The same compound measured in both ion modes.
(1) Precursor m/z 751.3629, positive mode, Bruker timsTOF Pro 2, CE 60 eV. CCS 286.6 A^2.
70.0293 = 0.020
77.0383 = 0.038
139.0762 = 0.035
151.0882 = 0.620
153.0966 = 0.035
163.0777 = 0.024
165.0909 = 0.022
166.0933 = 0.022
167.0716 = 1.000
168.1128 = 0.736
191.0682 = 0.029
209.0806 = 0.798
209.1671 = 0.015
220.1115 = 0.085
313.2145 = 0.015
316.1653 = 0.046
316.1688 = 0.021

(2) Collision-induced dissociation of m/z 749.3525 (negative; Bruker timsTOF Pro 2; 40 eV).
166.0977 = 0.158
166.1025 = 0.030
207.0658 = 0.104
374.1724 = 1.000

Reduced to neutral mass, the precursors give 375.1778 from 751.3629 as [2M+H]+; 375.1799 from 749.3525 as [2M-H]-.
1. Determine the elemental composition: C19H25N3O5
2. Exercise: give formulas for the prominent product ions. from the [2M+H]+ precursor, 316.1653 C17H22N3O3+, 209.0806 C11H13O4+, 168.1128 C8H14N3O+, 167.0716 C9H11O3+, 151.0882 C8H11N2O+
3. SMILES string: COc1ccc(C(CC(=O)O)NC(=O)c2cc(C(C)(C)C)n[nH]2)cc1OC
